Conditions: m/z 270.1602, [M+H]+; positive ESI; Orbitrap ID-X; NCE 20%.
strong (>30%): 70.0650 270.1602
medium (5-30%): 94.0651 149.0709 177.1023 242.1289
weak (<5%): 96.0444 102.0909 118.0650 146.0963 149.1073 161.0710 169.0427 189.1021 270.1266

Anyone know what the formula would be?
C16H19N3O
Top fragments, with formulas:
242.1289 C14H16N3O+; 177.1023 C10H13N2O+; 149.0709 C8H9N2O+; 94.0651 C6H8N+; 70.0650 C4H8N+
Assigned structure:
c1ccccc1NC1CCN(C(=O)CC2(C#N)CC2)C1
